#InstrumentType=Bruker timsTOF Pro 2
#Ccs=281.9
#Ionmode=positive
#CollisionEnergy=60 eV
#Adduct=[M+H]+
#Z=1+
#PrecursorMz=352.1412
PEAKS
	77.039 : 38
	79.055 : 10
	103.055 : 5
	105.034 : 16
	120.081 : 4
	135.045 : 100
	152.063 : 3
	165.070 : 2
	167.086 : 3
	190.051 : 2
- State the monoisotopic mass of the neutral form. 351.1331
- Formula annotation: C18H17N5O3
- MS2 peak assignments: 135.045 C8H7O2+, 120.081 C8H10N+, 105.034 C7H5O+, 103.055 C8H7+, 79.055 C6H7+, 77.039 C6H5+
- Which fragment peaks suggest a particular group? 135.045 = methylenedioxybenzyl or methoxybenzoyl; 77.039 = phenyl
- Translate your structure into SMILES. O=C(NCc1ccc2c(c1)OCO2)C(Cc1ccccc1)n1cnnn1
